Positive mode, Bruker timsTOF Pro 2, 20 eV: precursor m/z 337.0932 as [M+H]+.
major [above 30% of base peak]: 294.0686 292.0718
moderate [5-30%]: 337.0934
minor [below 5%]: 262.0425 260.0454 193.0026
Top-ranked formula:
C14H16ClF3N2O2
Structure, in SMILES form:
COC1CC(C(N)=O)N(Cc2cc(C(F)(F)F)ccc2Cl)C1
